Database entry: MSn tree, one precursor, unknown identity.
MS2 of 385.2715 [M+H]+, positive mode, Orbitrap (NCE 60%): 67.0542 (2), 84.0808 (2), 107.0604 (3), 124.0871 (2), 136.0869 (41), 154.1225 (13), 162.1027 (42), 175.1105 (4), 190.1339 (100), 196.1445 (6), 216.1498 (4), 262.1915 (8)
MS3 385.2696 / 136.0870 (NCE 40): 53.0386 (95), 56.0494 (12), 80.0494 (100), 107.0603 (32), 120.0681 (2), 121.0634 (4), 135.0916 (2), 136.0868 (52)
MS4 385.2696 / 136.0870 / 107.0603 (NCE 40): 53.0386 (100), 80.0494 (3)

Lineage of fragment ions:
C21H33N6O+, minus C14H23N3O gives C7H10N3+, minus CH3N gives C6H7N2+
1. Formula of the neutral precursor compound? C21H32N6O
2. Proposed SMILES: CCc1cc(N2CCCC(Nc3cc(COC)nc(C(C)(C)C)n3)C2)ncn1
3. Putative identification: 2-tert-butyl-N-[1-(6-ethylpyrimidin-4-yl)piperidin-3-yl]-6-(methoxymethyl)pyrimidin-4-amine
